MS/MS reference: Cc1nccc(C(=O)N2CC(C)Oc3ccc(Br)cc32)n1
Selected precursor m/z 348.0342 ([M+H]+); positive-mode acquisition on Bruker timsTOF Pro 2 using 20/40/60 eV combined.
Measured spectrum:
INTENSE [> 30 %]: 307.0085,348.0347
MODERATE [5–30 %]: 93.0451,94.0530,171.0797,184.0638,197.9560,226.0966,240.1135,241.1198,268.1097,269.1171,320.0391
FAINT [≤ 5 %]: 156.0696,172.0783,201.0788,226.9940,227.0813,289.9817
CCS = 170.4
